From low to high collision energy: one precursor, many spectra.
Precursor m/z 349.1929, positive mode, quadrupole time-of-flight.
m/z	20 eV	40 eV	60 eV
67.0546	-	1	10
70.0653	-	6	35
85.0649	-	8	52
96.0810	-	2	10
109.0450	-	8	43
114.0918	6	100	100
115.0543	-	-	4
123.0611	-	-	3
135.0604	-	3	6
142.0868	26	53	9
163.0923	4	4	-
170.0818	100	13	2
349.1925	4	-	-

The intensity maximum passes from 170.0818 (C8H12NO3+) at low energy to 114.0918 (C6H12NO+) at high energy.
1. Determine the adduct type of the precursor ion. [M+H]+
2. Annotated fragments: 170.0818 C8H12NO3+, 142.0868 C7H12NO2+, 114.0918 C6H12NO+, 109.0450 C7H6F+, 96.0810 C6H10N+, 85.0649 C5H9O+, 70.0653 C4H8N+
3. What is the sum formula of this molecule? C19H25FN2O3
4. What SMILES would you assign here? O=C(CN1CCCCC(O)C1=O)NCC1(Cc2ccc(F)cc2)CC1
